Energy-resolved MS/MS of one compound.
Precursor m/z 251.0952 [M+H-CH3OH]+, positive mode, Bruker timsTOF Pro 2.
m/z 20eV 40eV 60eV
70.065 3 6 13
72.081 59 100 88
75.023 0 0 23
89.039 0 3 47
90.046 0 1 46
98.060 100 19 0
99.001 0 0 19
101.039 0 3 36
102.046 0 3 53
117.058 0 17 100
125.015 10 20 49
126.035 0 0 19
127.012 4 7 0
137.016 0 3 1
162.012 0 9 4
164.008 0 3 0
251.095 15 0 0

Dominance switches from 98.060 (C5H8NO+) to 117.058 (C8H7N+) across the collision energy range.
FORMULA	C14H19ClN2O2
SMILES	COC(CNC(=O)N(C)C1CC1)c1ccc(Cl)cc1
